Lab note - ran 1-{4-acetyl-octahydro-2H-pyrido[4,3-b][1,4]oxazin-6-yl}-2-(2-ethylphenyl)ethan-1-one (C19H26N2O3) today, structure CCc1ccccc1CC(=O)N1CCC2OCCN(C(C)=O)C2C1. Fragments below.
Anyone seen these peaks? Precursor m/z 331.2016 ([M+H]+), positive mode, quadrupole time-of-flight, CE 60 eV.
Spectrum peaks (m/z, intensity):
- >30%: 119.0859 117.0704 114.0917 91.0547
- 5-30%: 143.1183 115.0546 104.0622 103.0545 86.0604 84.0817 82.0654 77.0391
Ion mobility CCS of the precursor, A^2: 178.0
